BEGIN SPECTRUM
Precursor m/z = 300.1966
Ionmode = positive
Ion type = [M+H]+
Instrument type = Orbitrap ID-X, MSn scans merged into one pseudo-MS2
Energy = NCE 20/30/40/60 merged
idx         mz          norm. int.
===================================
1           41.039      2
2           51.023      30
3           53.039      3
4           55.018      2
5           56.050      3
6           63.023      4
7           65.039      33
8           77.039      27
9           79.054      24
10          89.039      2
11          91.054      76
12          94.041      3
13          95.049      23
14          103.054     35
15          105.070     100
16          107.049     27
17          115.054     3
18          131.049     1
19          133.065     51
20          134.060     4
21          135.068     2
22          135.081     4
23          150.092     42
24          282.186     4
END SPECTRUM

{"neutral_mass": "299.1885", "formula": "C19H25NO2", "class": "Phenylpropanes", "name": "Lopac-N-153", "smiles": "CC(CCc1ccccc1)NC(C)C(O)c1ccc(O)cc1"}
